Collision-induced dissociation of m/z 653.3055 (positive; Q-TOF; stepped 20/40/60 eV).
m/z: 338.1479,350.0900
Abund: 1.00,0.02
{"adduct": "[2M+Na]+", "formula": "C17H21N3O3", "rdbe": "9"}
